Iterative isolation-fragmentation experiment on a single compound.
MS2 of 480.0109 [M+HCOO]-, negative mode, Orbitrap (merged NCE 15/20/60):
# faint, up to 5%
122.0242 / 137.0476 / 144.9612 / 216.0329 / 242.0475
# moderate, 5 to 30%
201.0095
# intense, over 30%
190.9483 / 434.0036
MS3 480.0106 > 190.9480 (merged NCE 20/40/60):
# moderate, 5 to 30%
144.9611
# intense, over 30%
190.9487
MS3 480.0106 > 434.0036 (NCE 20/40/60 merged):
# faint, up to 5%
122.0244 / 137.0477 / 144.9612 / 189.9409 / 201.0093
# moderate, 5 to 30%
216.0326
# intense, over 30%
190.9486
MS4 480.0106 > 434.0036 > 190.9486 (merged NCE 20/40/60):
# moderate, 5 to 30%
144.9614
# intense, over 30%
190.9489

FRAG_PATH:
C18H20Cl2NO6S2- -(CH2O2)-> C17H18Cl2NO4S2- -(C10H13NO4S)-> C7H5Cl2S-
formula: C17H19Cl2NO4S2
smiles: COc1ccc(S(=O)(=O)NCCSCc2ccc(Cl)cc2Cl)cc1OC
